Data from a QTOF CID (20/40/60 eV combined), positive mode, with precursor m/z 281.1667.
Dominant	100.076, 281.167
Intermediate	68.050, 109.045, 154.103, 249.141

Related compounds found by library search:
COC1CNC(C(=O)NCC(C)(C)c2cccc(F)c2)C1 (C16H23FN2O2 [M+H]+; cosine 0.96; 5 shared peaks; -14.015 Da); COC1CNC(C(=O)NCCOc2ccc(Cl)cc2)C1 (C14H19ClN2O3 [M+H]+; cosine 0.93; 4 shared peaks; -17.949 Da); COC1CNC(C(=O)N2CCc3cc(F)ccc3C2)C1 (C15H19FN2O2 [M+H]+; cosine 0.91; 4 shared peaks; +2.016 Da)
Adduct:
[M+H]+
Possible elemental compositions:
C8H21FN8S (+0.1 ppm), C15H21FN2O2 (+2.6 ppm), C12H25FN2O2S (-9.5 ppm); 13 CHNOPSFCl formulas within 10 ppm
Based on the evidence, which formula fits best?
C15H21FN2O2
Which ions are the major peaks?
249.141 C14H18FN2O+, 154.103 C9H13FN+, 109.045 C7H6F+, 100.076 C5H10NO+, 68.050 C4H6N+
Which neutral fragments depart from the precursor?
CH4O (methanol) to 249.141
What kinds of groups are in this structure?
amide, methoxy, secondary amine, benzene ring, pyrrolidine, aryl fluoride
Elucidated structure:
COC1CNC(C(=O)NCCCc2cccc(F)c2)C1
